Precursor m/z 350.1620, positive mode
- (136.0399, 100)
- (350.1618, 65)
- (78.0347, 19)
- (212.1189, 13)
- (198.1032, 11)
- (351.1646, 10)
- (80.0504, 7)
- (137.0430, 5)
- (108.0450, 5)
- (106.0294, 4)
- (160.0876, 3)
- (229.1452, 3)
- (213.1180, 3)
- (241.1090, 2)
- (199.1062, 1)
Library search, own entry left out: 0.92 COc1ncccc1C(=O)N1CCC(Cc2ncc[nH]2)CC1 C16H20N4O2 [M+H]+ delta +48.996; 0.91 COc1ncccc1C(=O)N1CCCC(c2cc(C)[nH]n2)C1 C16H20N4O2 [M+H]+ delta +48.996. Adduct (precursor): [M+H]+. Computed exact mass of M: 349.1539. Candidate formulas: C16H20FN5O3 (-0.8 ppm), C19H19N5O2 (+2.4 ppm), C19H27NOS2 (+3.8 ppm), C12H26ClF2N3O4 (-9.4 ppm); 55 CHNOPSFCl formulas within 10 ppm. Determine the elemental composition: C19H19N5O2. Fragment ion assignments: 198.1032 C12H12N3+, 160.0876 C9H10N3+, 136.0399 C7H6NO2+, 108.0450 C6H6NO+, 106.0294 C6H4NO+, 80.0504 C5H6N+, 78.0347 C5H4N+. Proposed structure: COc1ncccc1C(=O)N1CCCC1c1nc(-c2ccccc2)n[nH]1. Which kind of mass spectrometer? Bruker timsTOF Pro 2. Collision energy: 20/40/60 eV combined.
